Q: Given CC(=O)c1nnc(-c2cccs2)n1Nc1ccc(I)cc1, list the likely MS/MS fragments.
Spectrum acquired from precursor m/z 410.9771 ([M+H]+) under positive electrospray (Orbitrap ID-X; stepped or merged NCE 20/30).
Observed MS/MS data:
Weak (below 5%):
202.936,232.957
Medium (5-30%):
94.041,217.946,218.954,220.946,410.978
Strong (above 30% of base peak):
230.942
